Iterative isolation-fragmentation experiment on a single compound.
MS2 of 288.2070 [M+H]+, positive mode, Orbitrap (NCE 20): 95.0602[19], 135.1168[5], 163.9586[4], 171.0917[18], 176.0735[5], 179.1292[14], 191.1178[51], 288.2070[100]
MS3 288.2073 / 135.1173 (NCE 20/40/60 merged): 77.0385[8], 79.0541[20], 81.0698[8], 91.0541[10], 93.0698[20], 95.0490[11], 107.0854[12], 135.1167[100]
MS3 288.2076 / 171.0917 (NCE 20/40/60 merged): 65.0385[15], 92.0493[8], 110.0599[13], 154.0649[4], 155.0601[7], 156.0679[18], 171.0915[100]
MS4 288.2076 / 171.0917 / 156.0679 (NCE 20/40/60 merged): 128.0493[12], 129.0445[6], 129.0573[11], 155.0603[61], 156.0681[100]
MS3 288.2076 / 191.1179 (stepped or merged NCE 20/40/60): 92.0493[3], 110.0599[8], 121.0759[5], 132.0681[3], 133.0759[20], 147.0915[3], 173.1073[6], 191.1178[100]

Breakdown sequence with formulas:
C17H26N3O+, minus C7H11N3O gives C10H15+
C17H26N3O+, minus C6H15NO gives C11H11N2+, minus CH3 gives C10H8N2+
C17H26N3O+, minus C6H11N gives C11H15N2O+
- Best-fit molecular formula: C17H25N3O
- Molecular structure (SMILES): OC1CC2CN(CC3CCCC3)Cc3cccnc3N2C1
